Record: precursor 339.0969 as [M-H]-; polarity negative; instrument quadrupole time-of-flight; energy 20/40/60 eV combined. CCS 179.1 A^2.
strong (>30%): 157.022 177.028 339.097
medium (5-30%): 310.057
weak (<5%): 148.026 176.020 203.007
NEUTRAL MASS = 340.1035
PRECURSOR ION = C16H14F3N2O3-
FRAGMENTS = 310.057 C14H9F3N2O3-; 177.028 C6H4F3N2O-; 157.022 C6H3F2N2O-
FORMULA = C16H15F3N2O3
RDBE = 9
GROUPS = amide, benzene ring, pyridine, trifluoromethyl
SMILES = CCOC(C(=O)Nc1cc(C(F)(F)F)c[nH]c1=O)c1ccccc1
